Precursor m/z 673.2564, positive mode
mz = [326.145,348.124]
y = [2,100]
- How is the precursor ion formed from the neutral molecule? [2M+Na]+
- Proposed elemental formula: C16H23NO4S
- PRECURSOR_FORMULA: C32H46N2NaO8S2+
- Determine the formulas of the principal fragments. 348.124 C16H23NNaO4S+
- Instrument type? Bruker timsTOF Pro 2
- CE: 40 eV
- Collision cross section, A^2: 254.7
